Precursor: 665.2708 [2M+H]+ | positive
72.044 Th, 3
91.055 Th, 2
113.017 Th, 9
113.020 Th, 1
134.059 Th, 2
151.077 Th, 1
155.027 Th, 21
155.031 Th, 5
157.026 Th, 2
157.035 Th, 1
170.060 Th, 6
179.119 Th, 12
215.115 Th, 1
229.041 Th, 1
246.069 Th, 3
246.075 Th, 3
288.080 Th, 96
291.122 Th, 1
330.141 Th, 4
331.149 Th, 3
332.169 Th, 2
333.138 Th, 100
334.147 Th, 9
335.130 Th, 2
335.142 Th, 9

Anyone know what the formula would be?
C16H20N4O2S
Calc. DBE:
9
Which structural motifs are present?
amide, aniline nitrogen, benzene ring, thiazole
Suggested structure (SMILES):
CC(=O)Nc1nc(CNc2ccc(C(=O)N(C)C)c(C)c2)cs1
Chemical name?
4-{[(2-acetamido-1,3-thiazol-4-yl)methyl]amino}-N,N,2-trimethylbenzamide
Instrument:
Bruker timsTOF Pro 2
Which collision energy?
stepped 20/40/60 eV
Collision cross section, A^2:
241.7
